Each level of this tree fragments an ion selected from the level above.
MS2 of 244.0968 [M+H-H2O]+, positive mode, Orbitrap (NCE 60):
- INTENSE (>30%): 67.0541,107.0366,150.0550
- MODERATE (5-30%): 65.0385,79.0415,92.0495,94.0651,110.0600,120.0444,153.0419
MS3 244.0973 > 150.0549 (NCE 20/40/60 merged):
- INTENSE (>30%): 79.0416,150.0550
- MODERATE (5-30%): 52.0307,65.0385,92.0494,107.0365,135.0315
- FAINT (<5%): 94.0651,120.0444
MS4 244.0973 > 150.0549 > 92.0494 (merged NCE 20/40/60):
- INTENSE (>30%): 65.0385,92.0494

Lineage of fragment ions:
C14H14NO3+ -(C6H6O)-> C8H8NO2+ -(C2H2O2)-> C6H6N+
1. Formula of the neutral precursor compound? C14H15NO4
2. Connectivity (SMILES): C1C=CCC1C(=O)Nc1ccc(C(=O)O)c(OC)c1
3. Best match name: 4-(cyclopent-3-ene-1-amido)-2-methoxybenzoic acid
